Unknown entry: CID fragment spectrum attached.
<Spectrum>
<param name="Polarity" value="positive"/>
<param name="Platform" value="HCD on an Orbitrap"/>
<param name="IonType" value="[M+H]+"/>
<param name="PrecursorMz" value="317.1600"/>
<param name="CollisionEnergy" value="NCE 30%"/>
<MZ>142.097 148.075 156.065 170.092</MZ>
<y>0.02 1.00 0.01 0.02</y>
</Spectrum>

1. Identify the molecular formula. C16H20N4O3
2. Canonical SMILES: COCCn1cc(NC(=O)C2NCCOc3ccccc32)cn1
